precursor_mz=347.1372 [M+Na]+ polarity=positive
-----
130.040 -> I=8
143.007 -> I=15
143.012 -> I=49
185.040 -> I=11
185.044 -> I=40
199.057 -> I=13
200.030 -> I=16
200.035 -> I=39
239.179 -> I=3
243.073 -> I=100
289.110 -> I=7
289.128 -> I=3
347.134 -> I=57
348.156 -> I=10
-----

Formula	C19H20N2O3
Fragments	243.073 C11H12N2NaO3+; 200.030 C9H7NNaO3+; 185.044 C9H8NNaO2+; 143.012 C9H3O2+; 143.007 C7H4NaO2+
Smiles	NC(=O)COc1ccccc1C(=O)NC1CC(c2ccccc2)C1
Name	2-(carbamoylmethoxy)-N-[(1r,3r)-3-phenylcyclobutyl]benzamide
Instrument	Bruker timsTOF Pro 2
Collision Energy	40 eV
Ccs	192.2
